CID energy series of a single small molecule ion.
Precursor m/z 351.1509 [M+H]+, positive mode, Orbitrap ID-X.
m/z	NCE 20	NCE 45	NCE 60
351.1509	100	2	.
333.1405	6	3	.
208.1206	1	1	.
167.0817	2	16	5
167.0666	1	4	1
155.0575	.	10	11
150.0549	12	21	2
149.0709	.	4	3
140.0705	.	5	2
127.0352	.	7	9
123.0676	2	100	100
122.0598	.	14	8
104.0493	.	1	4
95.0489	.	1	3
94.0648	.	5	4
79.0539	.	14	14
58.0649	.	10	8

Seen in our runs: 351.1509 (C18H21F2N2O3+) tops the low-energy scan, 123.0676 (C7H9NO+) tops the high-energy scan.
Formula	C18H20F2N2O3
Smiles	CCc1cc(C(=O)NC(CC)C(O)c2c(F)cccc2F)cc(=O)[nH]1
